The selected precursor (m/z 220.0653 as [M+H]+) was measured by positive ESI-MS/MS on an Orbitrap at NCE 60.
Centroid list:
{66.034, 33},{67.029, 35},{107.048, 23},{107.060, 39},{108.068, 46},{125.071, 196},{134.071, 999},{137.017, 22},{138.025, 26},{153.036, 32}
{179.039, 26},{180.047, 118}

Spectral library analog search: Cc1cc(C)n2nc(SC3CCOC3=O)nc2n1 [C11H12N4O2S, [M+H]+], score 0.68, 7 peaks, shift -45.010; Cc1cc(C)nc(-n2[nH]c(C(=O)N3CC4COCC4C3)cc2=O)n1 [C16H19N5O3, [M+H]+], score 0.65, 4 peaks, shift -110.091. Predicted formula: C9H9N5S. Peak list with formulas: 180.047 C7H8N4S+. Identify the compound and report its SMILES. Cc1cc(C)n2nc(SCC#N)nc2n1.
